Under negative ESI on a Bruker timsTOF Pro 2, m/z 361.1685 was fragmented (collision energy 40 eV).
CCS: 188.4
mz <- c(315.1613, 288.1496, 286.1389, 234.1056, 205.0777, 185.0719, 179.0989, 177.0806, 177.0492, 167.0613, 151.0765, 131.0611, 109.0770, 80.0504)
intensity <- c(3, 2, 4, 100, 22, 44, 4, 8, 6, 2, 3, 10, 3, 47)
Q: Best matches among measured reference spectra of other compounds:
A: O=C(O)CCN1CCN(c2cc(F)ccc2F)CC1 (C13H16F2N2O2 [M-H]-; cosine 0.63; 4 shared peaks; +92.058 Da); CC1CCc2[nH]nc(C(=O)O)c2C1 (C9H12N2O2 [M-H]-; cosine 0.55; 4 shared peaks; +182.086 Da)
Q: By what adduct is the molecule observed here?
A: [M+HCOO]-
Q: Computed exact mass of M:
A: 316.1699
Q: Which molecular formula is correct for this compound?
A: C17H21FN4O
Q: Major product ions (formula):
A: 286.1389 C16H17FN3O-, 234.1056 C12H13FN3O-, 185.0719 C11H9N2O-, 131.0611 C8H7N2-, 80.0504 C5H6N-
Q: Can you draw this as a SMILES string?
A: C1(C#N)(CNC(=O)NC2CCN(c3ccccc3F)C2)CCC1
